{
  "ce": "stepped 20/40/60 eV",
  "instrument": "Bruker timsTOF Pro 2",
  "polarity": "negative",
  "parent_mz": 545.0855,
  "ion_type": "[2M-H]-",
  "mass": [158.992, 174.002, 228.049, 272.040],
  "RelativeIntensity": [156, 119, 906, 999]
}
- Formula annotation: C11H12FNO4S
- Annotation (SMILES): C1(C(=O)O)CCN(S(=O)(=O)c2cccc(F)c2)C1
- Name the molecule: 1-(3-fluorobenzenesulfonyl)pyrrolidine-3-carboxylic acid
